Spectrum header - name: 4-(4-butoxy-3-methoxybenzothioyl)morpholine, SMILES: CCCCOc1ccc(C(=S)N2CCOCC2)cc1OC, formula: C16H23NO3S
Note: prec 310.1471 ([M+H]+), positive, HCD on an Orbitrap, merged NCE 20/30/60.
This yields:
>30% | 167.0161 [C8H7O2S+], 223.0788 [C12H15O2S+], 310.1474 [C16H24NO3S+]
5-30% | 86.0058 [C3H4NS+], 130.0320 [C5H8NOS+], 151.9926
